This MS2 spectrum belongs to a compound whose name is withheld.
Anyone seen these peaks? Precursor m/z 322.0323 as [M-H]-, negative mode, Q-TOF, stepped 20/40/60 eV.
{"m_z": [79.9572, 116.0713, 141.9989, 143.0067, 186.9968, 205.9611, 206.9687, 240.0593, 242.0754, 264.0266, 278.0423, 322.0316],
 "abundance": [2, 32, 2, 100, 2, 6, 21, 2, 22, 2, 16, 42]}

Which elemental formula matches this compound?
C12H15ClFNO4S
Propose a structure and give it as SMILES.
C(=O)(O)CN(CCC)S(=O)(=O)Cc1cc(F)ccc1Cl
